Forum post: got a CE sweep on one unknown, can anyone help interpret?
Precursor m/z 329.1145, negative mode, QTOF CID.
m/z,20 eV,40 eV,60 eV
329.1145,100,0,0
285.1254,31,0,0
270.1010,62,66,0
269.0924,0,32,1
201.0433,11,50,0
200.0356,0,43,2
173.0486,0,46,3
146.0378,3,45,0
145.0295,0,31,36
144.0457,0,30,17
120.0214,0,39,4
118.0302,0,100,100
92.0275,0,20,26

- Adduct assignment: [M-H]-
- From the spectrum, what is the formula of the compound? C17H18N2O5
- Resolved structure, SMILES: COc1ccc(-c2nc(C(=O)N3CCCC3C(=O)O)c(C)o2)cc1
